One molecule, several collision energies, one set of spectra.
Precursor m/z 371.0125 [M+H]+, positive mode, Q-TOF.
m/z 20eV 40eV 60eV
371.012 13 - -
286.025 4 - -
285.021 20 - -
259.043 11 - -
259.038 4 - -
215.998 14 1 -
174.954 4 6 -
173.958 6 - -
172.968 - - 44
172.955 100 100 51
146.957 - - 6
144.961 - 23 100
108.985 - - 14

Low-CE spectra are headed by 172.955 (C7H3Cl2O+); high-CE spectra are headed by 144.961 (C6H3Cl2+).
- Major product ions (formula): 215.998 C9H8Cl2NO+, 172.955 C7H3Cl2O+, 144.961 C6H3Cl2+
- Write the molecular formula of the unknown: C14H12Cl2N4O2S
- Canonical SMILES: O=C(c1cc(Cl)cc(Cl)c1)N1CCN(C(=O)c2cnns2)CC1
